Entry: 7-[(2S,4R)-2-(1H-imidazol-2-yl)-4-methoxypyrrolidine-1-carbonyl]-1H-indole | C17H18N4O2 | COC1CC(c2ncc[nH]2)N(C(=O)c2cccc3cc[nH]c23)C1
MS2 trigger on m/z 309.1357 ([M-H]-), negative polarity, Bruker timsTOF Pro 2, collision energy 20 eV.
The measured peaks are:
107.0601; 2 [C6H7N2-] | 141.0457; 10 [C9H5N2-] | 159.0563; 100 [C9H7N2O-] | 259.0983; 6 [C16H11N4-] | 277.1095; 71 [C16H13N4O-] | 309.1353; 11 [C17H17N4O2-]
